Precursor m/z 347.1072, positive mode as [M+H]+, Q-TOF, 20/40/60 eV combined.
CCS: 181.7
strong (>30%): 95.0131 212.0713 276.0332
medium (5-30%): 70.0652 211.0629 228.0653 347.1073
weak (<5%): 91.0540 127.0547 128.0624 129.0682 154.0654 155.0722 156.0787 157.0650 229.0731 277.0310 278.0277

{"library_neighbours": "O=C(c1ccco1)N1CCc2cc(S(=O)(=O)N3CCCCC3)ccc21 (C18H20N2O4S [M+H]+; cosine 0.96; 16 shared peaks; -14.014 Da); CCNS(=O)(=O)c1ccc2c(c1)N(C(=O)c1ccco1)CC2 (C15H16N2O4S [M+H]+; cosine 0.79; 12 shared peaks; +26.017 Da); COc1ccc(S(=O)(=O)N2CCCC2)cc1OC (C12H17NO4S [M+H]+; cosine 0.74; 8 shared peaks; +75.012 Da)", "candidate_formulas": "C17H18N2O4S (+3.5 ppm), C10H18F3N4O4P (-5.4 ppm), C23H13F3 (+8.6 ppm); 93 CHNOPSFCl formulas within 10 ppm", "formula": "C17H18N2O4S", "smiles": "O=C(c1ccco1)N1CCc2cc(S(=O)(=O)N3CCCC3)ccc21"}
